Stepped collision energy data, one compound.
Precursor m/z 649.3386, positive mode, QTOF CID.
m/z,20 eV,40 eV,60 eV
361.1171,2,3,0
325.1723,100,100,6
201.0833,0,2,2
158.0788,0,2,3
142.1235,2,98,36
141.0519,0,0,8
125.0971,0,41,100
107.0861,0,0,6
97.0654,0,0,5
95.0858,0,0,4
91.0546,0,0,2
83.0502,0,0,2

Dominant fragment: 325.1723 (C17H23F2N2O2+) at low energy, 125.0971 (C8H13O+) at high energy.
ADDUCT	[2M+H]+
FORMULA	C17H22F2N2O2
SMILES	Fc1cccc(CCNC(=O)NC2C3CCOC3C2(C)C)c1F
NAME	1-[2-(2,3-difluorophenyl)ethyl]-3-{7,7-dimethyl-2-oxabicyclo[3.2.0]heptan-6-yl}urea
